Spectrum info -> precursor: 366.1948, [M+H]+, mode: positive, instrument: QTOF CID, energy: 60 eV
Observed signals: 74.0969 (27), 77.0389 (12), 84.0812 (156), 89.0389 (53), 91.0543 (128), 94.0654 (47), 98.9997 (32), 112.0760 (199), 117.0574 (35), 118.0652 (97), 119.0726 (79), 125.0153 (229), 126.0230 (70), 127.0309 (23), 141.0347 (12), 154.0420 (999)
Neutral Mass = 365.1870
Precursor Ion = C19H29ClN3O2+
Fragments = 154.0420 C8H9ClN+; 126.0230 C7H7Cl+; 125.0153 C7H6Cl+; 119.0726 C8H9N+; 118.0652 C8H8N+; 112.0760 C6H10NO+; 91.0543 C7H7+; 84.0812 C5H10N+
Diagnostic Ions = 125.0153 = chlorobenzyl, 84.0812 = tetrahydropyridinium (piperidine type)
Formula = C19H28ClN3O2
Rdbe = 7
Smiles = Cc1cc(Cl)ccc1NCC(=O)N1CCC(C(=O)N(C)C(C)C)CC1
